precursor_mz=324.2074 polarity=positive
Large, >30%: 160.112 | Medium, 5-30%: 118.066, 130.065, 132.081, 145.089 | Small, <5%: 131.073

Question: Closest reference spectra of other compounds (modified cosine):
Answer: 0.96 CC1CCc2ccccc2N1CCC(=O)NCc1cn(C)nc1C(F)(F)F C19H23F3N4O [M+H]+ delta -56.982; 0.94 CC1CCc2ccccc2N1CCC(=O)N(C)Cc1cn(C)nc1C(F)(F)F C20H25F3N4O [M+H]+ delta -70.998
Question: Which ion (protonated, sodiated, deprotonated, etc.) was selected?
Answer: [M+H]+
Question: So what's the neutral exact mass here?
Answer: 323.1998
Question: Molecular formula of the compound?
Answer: C20H25N3O
Question: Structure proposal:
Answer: Cc1cncc(CNC(=O)CCN2c3ccccc3CCC2C)c1
Question: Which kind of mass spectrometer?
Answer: Bruker timsTOF Pro 2
Question: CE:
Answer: 40 eV
Question: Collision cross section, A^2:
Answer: 183.5
